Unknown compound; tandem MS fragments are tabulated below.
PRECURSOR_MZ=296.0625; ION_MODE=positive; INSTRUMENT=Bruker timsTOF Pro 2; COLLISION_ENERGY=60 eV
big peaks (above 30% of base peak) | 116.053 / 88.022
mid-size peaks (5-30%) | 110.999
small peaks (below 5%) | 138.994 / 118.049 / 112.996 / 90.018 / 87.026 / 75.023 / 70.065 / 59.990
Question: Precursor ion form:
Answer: [M+H]+
Question: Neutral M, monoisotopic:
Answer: 295.0546
Question: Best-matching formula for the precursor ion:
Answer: C13H15ClN3OS+
Question: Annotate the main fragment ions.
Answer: 116.053 C5H10NS+, 110.999 C6H4Cl+, 88.022 C3H6NS+
Question: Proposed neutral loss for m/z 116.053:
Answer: C8H5ClN2O
Question: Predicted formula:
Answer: C13H14ClN3OS
Question: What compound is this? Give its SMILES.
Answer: Clc1ccc(-c2nc(CN3CCSCC3)no2)cc1
